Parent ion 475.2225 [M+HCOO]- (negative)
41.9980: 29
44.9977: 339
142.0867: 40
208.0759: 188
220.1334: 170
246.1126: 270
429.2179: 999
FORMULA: C27H30N2O3
PRECURSOR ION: C28H31N2O5-
SMILES: O=C(NCC(O)(c1ccccc1)C1CCOCC1)NC(c1ccccc1)c1ccccc1
INSTRUMENT: Orbitrap ID-X
COLLISION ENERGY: NCE 20
